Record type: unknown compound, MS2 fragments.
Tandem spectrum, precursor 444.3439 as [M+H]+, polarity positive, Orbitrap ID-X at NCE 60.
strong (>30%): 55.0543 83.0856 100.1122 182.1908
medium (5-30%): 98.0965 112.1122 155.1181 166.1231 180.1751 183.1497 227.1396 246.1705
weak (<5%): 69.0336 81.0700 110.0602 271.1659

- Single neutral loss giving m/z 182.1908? C11H22N2O5
- What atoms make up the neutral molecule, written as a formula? C23H45N3O5
- Canonical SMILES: CC(C)(C)NC(=O)N(CCCCCCN1CC(O)C(O)C(O)C1CO)C1CCCCC1
